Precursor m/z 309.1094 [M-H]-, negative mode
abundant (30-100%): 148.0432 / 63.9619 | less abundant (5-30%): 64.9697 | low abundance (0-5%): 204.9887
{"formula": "C12H20F2N2O3S", "fragments": "148.0432 C5H10NO2S-, 64.9697 HO2S-, 63.9619 O2S-", "smiles": "O=C(NC1CCC(F)(F)CC1)N1CCCS(=O)(=O)CC1", "instrument": "Orbitrap ID-X", "collision_energy": "NCE 30%"}
